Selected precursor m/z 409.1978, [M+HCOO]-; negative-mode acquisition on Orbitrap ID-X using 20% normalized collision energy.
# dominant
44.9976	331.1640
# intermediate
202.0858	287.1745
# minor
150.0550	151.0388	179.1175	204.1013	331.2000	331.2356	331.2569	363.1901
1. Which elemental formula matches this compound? C19H28N2O5
2. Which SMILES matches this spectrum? C(CC(C)C)(NC(=O)CCCNC(=O)c1ccc(OC)cc1)C(=O)OC
